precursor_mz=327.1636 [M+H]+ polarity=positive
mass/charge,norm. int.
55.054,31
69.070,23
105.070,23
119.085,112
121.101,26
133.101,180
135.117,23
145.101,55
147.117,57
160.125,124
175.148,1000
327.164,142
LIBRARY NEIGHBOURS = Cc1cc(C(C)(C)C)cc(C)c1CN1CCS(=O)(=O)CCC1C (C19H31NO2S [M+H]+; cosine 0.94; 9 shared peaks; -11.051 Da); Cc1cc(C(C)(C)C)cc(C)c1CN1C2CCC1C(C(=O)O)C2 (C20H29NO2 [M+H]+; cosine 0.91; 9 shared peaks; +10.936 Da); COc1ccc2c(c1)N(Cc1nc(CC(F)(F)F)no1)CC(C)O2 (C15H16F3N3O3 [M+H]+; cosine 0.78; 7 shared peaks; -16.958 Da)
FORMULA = C18H22N4S
FRAGMENTS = 175.148 C13H19+; 160.125 C12H16+; 147.117 C11H15+; 145.101 C11H13+; 119.085 C9H11+; 55.054 C4H7+
SMILES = Cc1cc(C(C)(C)C)cc(C)c1CSc1ncnc2nc[nH]c12
INSTRUMENT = Orbitrap ID-X
COLLISION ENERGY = NCE 15/20/60 merged
